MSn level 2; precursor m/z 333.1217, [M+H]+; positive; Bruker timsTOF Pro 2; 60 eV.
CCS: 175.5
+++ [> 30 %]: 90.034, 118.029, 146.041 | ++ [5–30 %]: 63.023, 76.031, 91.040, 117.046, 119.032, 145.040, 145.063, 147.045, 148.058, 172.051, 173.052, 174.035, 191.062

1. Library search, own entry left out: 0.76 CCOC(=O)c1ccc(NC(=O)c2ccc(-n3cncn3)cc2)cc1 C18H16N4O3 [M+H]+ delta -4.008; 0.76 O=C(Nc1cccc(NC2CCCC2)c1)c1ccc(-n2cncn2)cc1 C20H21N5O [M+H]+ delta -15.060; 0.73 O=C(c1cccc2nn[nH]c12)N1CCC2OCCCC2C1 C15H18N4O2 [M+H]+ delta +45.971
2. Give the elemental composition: C16H12N8O
3. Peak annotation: 174.035 C13H4N+, 172.051 C9H6N3O+, 118.029 C7H4NO+, 90.034 C6H4N+, 76.031 C6H4+
4. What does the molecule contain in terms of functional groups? amide; benzene ring
5. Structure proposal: n1cn(-c2cccc(NC(=O)c3ccc(-n4cncn4)cc3)c2)nn1
6. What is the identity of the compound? N-[3-(1H-1,2,3,4-tetrazol-1-yl)phenyl]-4-(1H-1,2,4-triazol-1-yl)benzamide
